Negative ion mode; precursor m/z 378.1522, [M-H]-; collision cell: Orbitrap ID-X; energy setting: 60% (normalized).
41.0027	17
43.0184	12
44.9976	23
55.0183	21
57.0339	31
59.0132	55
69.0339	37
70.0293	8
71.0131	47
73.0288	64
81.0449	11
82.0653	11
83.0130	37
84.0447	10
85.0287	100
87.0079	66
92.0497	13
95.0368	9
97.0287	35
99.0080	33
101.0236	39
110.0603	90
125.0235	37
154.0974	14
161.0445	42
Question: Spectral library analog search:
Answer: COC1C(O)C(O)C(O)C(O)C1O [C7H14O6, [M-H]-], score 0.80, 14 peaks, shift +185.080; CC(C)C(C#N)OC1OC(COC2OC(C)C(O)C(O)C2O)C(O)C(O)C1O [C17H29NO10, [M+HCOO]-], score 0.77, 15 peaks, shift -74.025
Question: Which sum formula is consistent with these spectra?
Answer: C14H25N3O9
Question: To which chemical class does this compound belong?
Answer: Organooxygen compounds / Carbohydrates and carbohydrate conjugates
Question: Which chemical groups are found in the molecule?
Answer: carboxylic acid, alcohol, primary amine
Question: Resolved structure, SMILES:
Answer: CC1OC(OC2C(O)C(O)C(O)C(O)C2O)C(N)CC1N=C(N)C(=O)O
Question: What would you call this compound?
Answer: Kasuminl
